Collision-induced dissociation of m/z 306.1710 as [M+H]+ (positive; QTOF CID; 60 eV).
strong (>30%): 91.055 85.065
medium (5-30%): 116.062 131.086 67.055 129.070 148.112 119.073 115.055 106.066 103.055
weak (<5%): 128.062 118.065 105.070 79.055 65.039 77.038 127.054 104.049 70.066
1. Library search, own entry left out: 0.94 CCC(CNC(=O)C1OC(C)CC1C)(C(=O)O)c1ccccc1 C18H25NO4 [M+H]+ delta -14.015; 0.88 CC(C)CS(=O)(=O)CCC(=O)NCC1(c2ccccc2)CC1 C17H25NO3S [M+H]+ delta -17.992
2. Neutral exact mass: 305.1627
3. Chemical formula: C17H23NO4
4. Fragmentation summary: 116.062 C9H8+; 91.055 C7H7+; 85.065 C5H9O+
5. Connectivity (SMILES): C1CCC(C(=O)NCC(CC)(C(=O)O)c2ccccc2)OC1
